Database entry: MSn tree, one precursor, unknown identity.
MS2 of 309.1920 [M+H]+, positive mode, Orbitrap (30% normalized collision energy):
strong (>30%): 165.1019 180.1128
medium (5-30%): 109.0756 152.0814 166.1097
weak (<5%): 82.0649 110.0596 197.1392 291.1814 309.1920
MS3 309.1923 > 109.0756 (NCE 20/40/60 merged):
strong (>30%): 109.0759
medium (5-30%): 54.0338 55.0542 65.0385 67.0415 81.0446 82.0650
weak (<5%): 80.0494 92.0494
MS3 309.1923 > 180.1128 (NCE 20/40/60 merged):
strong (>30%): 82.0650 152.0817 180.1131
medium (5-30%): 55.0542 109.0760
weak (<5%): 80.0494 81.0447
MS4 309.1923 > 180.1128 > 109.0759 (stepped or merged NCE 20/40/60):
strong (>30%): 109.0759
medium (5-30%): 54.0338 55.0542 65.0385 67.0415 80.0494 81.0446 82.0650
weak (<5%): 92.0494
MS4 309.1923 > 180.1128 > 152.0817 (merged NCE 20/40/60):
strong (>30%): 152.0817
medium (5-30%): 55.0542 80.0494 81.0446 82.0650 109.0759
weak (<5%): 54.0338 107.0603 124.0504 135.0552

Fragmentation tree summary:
C15H25N4O3+ -(C9H16N2O3)-> C6H9N2+
C15H25N4O3+ -(C6H11NO2)-> C9H14N3O+ -(C3H5NO)-> C6H9N2+
C15H25N4O3+ -(C6H11NO2)-> C9H14N3O+ -(C2H4)-> C7H10N3O+
Formula	C15H24N4O3
Smiles	CCNC(=O)N1CCCCC1c1nnc(C2CCOCC2)o1
